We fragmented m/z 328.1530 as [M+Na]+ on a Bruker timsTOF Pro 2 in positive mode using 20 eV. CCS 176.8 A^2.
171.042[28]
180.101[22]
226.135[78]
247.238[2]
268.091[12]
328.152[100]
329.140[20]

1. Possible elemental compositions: C17H23NO4 (+3.5 ppm), C15H20FN5O (-4.6 ppm), C12H24ClN5O2 (+6.3 ppm), C17H24ClN3 (-6.9 ppm), C12H23F4NO3 (+7.8 ppm); 18 CHNOPSFCl formulas within 10 ppm
2. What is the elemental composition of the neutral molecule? C17H23NO4
3. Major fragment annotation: 226.135 C16H18O+; 180.101 C10H14NO2+; 171.042 C9H8NaO2+
4. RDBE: 7
5. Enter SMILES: CC(C)C1OCCC1C(=O)NC(C)(C(=O)O)c1ccccc1
